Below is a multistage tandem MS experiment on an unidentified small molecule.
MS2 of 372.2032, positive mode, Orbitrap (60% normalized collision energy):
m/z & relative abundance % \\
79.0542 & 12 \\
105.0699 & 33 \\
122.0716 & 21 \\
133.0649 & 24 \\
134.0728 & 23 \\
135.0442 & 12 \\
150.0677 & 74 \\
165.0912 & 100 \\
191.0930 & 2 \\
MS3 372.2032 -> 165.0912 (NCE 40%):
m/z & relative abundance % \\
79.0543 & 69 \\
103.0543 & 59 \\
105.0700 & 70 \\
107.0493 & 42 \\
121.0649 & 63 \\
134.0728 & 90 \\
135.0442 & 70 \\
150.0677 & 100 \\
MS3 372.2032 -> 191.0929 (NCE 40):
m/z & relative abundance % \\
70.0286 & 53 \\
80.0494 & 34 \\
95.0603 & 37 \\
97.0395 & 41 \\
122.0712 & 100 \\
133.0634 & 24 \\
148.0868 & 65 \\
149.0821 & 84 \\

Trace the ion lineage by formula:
C19H26N5O3+ -(C9H13N5O)-> C10H13O2+
C19H26N5O3+ -(C10H15NO2)-> C9H11N4O+
- Adduct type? [M+H]+
- Assigned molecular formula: C19H25N5O3
- Compound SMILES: COc1ccc(C(C)NC(=O)N2CCN(c3ncccn3)CC2)cc1OC
